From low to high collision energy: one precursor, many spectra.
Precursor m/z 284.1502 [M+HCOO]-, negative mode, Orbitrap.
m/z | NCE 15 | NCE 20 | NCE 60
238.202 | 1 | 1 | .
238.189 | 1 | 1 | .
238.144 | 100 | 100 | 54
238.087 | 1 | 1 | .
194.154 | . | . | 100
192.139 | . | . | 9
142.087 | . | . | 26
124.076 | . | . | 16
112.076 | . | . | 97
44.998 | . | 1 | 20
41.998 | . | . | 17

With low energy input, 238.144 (C13H20NO3-) is the prominent product ion; with high energy input, 194.154 (C12H20NO-) is.
{"fragments": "238.144 C13H20NO3-, 194.154 C12H20NO-, 142.087 C7H12NO2-, 124.076 C7H10NO-, 112.076 C6H10NO-, 44.998 CHO2-, 41.998 CNO-", "formula": "C13H21NO3", "smiles": "O=C(O)C1CCC(NC(=O)C2CCCC2)CC1", "name": "4-cyclopentaneamidocyclohexane-1-carboxylic acid"}
